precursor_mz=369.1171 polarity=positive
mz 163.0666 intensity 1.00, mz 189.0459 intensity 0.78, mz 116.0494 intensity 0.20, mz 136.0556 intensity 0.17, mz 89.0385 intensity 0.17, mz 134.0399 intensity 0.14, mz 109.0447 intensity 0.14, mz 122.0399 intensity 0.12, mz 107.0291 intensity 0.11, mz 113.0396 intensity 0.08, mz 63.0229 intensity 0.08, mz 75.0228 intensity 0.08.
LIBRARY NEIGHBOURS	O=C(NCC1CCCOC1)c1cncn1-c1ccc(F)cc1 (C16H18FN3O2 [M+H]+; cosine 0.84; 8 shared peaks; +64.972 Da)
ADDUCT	[M+H]+
CANDIDATE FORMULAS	C11H16ClF3N8O (+2.9 ppm), C10H16F3N8O2P (+3.3 ppm), C19H14F2N4O2 (+3.6 ppm); 67 CHNOPSFCl formulas within 5 ppm
FORMULA	C19H14F2N4O2
PRECURSOR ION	C19H15F2N4O2+
GROUPS	amide; benzene ring; pyrazole; aryl fluoride
SMILES	C=CC(=O)Nc1cc(NC(=O)c2cnn(-c3ccccc3F)c2)ccc1F
INSTRUMENT	Orbitrap ID-X, MSn scans merged into one pseudo-MS2
COLLISION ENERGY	NCE 20/30/40/60 merged
